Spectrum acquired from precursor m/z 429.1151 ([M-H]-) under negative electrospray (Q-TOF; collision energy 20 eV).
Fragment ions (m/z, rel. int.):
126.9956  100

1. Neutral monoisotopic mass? 430.1230
2. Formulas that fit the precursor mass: C21H23ClN4O2S (-1.5 ppm), C22H15F5N4 (+1.6 ppm), C15H23F4N4O2PS (+1.9 ppm), C19H24F2N2O3S2 (+6.4 ppm); 261 CHNOPSFCl formulas within 10 ppm
3. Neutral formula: C21H23ClN4O2S
4. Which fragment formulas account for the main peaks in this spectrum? 126.9956 C6H4ClO-
5. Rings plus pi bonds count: 12
6. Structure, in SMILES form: CC(CNC(=O)C1CCCN(c2ncnc3sccc23)C1)Oc1ccc(Cl)cc1
